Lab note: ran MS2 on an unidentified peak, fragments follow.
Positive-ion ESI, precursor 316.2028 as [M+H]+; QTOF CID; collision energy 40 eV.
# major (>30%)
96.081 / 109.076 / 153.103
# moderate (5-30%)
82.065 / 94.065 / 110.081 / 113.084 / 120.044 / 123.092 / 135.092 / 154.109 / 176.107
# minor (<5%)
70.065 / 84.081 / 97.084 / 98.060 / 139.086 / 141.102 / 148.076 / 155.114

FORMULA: C18H25N3O2
SMILES: Cc1nn(CCO)c(C)c1CN1CC(C)(C)Oc2ccccc21
